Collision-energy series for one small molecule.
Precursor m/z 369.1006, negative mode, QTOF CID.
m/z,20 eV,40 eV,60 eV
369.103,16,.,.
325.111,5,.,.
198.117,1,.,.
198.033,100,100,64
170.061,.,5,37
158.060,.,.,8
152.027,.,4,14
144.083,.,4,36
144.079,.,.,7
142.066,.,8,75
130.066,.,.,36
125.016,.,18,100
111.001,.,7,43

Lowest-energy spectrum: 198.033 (C9H9ClNO2-) on top. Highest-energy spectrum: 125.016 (C7H6Cl-) on top.
- Name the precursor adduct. [M-H]-
- Identify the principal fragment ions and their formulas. 198.033 C9H9ClNO2-; 170.061 C11H8NO-; 152.027 C8H7ClN-; 144.083 C10H10N-; 142.066 C10H8N-; 130.066 C9H8N-; 125.016 C7H6Cl-; 111.001 C6H4Cl-
- So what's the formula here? C20H19ClN2O3
- Predicted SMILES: C(C(=O)O)N(Cc1ccc(Cl)cc1)C(=O)Cc1c[nH]c2cccc(C)c12
- Which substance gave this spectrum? 2-{N-[(4-chlorophenyl)methyl]-2-(4-methyl-1H-indol-3-yl)acetamido}acetic acid
